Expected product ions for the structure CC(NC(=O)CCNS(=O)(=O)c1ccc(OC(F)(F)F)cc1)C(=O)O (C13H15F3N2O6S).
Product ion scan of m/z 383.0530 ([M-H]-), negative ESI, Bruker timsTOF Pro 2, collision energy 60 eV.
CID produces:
239.996:31 176.033:6 153.997:4 110.042:12 107.040:5 98.061:2 96.046:2 90.035:7 88.041:21 84.991:100 79.981:6 77.965:4
